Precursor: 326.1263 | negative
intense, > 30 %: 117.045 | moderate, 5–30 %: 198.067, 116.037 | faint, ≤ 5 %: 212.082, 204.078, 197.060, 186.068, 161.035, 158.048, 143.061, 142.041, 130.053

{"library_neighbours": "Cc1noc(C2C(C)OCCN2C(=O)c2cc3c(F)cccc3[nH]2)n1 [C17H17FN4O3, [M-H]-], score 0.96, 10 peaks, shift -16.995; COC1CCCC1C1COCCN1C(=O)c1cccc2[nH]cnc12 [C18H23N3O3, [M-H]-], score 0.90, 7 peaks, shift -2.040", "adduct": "[M-H]-", "formula": "C16H17N5O3", "smiles": "c1(C)noc(C2C(C)OCCN2C(=O)c2cc3cnccc3[nH]2)n1", "name": "(2R,3S)-2-methyl-3-(3-methyl-1,2,4-oxadiazol-5-yl)-4-{1H-pyrrolo[3,2-c]pyridine-2-carbonyl}morpholine", "instrument": "Bruker timsTOF Pro 2", "collision_energy": "40 eV", "ccs": "180.3"}
